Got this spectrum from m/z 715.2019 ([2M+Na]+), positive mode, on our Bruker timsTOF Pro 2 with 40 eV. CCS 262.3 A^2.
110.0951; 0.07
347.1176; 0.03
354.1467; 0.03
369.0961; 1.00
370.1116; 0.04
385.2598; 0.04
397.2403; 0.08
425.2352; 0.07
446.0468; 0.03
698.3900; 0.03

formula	C19H14N4O3
precursor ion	C38H28N8NaO6+
groups	amide, imide, benzene ring, imidazole
smiles	CN1C(=O)c2ccc(C(=O)N3CCn4c3nc3ccccc34)cc2C1=O
